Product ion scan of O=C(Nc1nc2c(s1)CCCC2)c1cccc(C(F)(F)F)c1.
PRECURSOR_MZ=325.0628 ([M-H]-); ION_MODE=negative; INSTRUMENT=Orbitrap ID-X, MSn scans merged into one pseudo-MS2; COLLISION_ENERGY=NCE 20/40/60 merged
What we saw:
ABUNDANT (above 30% of base peak): 145.027 [C7H4F3-], 152.041 [C7H8N2S-], 213.028, 325.063 [C15H12F3N2OS-]
LESS ABUNDANT (5-30%): 68.996 [CF3-], 150.997 [C6H3N2OS-], 297.031 [C13H8F3N2OS-], 298.052 [C14H11F3NOS-]
LOW ABUNDANCE (below 5%): 41.998 [CNO-], 109.011 [C6H5S-], 170.022 [C8H3F3N-], 264.064, 270.057, 280.042
